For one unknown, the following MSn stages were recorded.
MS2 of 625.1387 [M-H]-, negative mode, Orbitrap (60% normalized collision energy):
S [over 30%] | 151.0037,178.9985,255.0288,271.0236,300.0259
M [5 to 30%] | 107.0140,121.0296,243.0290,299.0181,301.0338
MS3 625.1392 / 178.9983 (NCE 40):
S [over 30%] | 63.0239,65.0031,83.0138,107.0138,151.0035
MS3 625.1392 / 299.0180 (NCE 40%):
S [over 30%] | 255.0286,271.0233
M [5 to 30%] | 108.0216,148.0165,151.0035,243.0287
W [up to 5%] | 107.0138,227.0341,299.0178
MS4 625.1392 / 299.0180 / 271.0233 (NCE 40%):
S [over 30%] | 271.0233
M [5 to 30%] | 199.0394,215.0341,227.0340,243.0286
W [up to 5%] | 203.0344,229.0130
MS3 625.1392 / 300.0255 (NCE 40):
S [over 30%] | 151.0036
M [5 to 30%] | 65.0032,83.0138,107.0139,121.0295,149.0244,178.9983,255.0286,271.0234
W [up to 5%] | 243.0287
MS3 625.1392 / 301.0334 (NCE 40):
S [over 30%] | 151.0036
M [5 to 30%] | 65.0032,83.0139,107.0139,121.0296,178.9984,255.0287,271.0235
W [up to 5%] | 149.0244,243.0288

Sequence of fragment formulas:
C27H29O17-, minus C12H22O10 gives C15H7O7-, minus CO gives C14H7O6-
C27H29O17-, minus C12H21O10 gives C15H8O7-
C27H29O17-, minus C12H20O10 gives C15H9O7-
Formula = C27H30O17
Smiles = OCC1OC(Oc2c(-c3ccc(OC4OC(CO)C(O)C(O)C4O)c(O)c3)oc3cc(O)cc(O)c3c2=O)C(O)C(O)C1O
Name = Quercetin 3,4'-diglucoside
Main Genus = Allium
